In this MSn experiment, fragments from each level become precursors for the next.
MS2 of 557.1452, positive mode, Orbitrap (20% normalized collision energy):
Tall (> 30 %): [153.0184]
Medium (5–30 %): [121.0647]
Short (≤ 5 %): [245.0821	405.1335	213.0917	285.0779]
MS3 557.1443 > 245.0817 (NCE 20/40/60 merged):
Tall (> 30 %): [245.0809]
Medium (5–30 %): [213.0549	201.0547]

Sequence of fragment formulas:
C31H25O10+ -(C17H12O6)-> C14H13O4+
adduct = [M+H]+
formula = C31H24O10
smiles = COc1ccc(C2Oc3cc(O)cc(O)c3C(=O)C2C2C(=O)c3c(O)cc(O)cc3OC2c2ccc(O)cc2)cc1
name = Sikokianin C
main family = Thymelaeaceae
